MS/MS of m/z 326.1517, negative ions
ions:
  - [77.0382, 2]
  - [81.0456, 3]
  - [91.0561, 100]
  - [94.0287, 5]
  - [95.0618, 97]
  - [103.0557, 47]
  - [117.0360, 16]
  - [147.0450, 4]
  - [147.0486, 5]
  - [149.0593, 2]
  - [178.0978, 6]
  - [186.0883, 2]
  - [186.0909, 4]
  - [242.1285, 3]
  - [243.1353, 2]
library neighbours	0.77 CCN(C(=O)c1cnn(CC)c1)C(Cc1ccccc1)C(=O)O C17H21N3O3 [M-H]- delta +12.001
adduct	[M-H]-
formula	C18H21N3O3
fragments	242.1285 C14H16N3O-, 186.0909 C12H12NO-, 178.0978 C9H12N3O-, 147.0450 C9H7O2-, 103.0557 C8H7-, 95.0618 C5H7N2-, 94.0287 C5H4NO-, 91.0561 C7H7-
smiles	Cc1cc(C(=O)N(C2CC2)C(Cc2ccccc2)C(=O)O)n(C)n1
name	2-[N-cyclopropyl-1-(1,3-dimethyl-1H-pyrazol-5-yl)formamido]-3-phenylpropanoic acid
instrument	Bruker timsTOF Pro 2
collision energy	40 eV
ccs	177.4
